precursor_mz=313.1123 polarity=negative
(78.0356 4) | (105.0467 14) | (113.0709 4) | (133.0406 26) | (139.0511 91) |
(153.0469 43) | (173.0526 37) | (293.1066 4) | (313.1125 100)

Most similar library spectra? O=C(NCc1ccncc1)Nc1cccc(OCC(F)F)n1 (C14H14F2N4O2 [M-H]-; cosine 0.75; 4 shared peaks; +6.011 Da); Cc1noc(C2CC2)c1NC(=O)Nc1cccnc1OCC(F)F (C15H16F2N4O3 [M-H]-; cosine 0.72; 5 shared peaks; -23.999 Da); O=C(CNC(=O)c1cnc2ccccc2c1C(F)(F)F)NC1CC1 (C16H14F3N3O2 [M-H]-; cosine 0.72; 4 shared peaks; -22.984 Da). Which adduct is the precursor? [M-H]-. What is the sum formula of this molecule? C13H16F2N4O3. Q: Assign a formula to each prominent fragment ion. 293.1066 C13H14FN4O3-; 173.0526 C7H7F2N2O-; 153.0469 C7H6FN2O-; 139.0511 C6H7N2O2-; 133.0406 C7H5N2O-; 113.0709 C5H9N2O-. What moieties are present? lactam, urea, pyridine. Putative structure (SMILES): O=C1CCN(C(=O)Nc2cccnc2OCC(F)F)CCN1. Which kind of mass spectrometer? Bruker timsTOF Pro 2. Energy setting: 20 eV. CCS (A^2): 169.5.
